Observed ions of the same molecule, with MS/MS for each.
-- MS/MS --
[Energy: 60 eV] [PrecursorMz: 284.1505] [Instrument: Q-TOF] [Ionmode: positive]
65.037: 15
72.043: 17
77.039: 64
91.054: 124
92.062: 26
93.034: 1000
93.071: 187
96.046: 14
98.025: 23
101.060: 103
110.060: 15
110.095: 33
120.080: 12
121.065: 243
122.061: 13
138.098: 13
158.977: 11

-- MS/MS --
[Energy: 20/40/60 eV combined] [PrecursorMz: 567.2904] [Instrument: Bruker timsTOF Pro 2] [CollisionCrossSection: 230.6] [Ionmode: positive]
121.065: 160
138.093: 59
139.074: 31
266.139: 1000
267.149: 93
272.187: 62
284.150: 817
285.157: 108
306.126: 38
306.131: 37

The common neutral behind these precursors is 283.1432 from 284.1505 as [M+H]+; 283.1416 from 567.2904 as [2M+H]+.
{"formula": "C14H21NO5", "fragments": "from the [2M+H]+ precursor, 284.150 C14H22NO5+, 266.139 C14H20NO4+, 139.074 C8H11O2+, 138.093 C8H12NO+, 121.065 C8H9O+", "smiles": "CC1OCCOC1C(=O)NC1C2CCC(C2)C1C(=O)O", "name": "(1RS,2SR,3RS,4SR)-3-[(2RS&,3RS&)-3-methyl-1,4-dioxane-2-amido]bicyclo[2.2.1]heptane-2-carboxylic acid"}
